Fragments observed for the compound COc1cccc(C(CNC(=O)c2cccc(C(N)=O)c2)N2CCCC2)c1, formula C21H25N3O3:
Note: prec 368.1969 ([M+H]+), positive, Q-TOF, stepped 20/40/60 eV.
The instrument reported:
72.081:8[C4H10N+] 75.023:4[C6H3+] 92.050:18[C6H6N+] 103.018:13[C7H3O+] 120.045:17[C7H6NO+] 148.040:100[C8H6NO2+] 297.124:46[C17H17N2O3+] 368.198:21[C21H26N3O3+]
CCS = 193.4
